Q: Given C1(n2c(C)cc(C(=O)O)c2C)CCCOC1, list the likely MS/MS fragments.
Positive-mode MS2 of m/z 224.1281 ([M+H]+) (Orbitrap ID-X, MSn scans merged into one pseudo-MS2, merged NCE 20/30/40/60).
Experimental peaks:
m_z = 67.0540, h = 30, annotation = C5H7+; m_z = 80.0494, h = 45, annotation = C5H6N+; m_z = 81.0572, h = 36, annotation = C5H7N+; m_z = 85.0646, h = 17, annotation = C5H9O+; m_z = 96.0807, h = 79, annotation = C6H10N+; m_z = 108.0807, h = 24, annotation = C7H10N+; m_z = 180.1383, h = 100, annotation = C11H18NO+; m_z = 224.1282, h = 43, annotation = C12H18NO3+
